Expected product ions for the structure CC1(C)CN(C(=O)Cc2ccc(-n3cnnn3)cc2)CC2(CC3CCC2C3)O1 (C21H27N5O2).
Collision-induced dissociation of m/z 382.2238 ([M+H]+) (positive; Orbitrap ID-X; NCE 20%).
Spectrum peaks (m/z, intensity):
```
72.081 12 C4H10N+;
79.054 17 C6H7+;
107.085 41 C8H11+;
124.112 3 C8H14N+;
131.060 9;
178.159 100 C12H20N+;
196.170 52 C12H22NO+;
230.130 4;
336.207 11;
354.218 28
```
